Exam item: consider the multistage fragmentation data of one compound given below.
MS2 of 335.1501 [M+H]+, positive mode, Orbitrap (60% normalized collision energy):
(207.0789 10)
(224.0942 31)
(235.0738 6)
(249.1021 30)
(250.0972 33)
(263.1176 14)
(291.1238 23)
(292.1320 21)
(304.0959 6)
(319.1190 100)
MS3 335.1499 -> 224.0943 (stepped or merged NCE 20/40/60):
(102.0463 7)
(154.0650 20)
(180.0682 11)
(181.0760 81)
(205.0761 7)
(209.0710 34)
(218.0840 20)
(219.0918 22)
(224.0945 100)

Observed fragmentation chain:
C19H19N4O2+ -(C5H7N2O)-> C14H12N2O+
1. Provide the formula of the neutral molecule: C19H18N4O2
2. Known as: pimobendan
3. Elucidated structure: C1(c2ccc3nc(-c4ccc(OC)cc4)[nH]c3c2)=NNC(=O)CC1C
